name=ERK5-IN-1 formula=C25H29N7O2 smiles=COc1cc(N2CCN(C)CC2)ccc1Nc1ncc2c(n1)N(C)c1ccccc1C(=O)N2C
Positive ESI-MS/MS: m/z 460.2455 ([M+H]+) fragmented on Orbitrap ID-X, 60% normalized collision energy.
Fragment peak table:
{"x": [58.0653, 70.0652, 71.0730, 134.0603, 136.0760, 162.0918, 191.1184, 214.0982], "abundance": [0.415, 1.000, 0.474, 0.246, 0.291, 0.380, 0.569, 0.774]}
